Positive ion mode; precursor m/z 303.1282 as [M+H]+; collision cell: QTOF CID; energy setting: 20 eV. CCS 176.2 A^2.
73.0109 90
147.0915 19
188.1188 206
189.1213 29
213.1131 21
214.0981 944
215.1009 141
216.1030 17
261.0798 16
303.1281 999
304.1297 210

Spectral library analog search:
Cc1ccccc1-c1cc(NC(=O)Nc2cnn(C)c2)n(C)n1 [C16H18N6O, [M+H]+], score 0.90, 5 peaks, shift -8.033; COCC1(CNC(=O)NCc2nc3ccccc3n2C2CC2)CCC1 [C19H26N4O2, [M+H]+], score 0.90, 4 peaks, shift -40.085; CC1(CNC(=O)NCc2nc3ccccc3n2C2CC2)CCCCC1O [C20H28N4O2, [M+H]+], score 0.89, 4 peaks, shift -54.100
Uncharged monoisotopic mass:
302.1201
Predicted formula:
C15H18N4OS
Write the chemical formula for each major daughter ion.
214.0981 C12H12N3O+, 188.1188 C11H14N3+, 73.0109 C3H5S+
To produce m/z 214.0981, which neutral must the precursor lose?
C3H7NS
Write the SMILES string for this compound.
CC(C)c1c(C(=O)NC2CSC2)cnn1-c1ccccn1
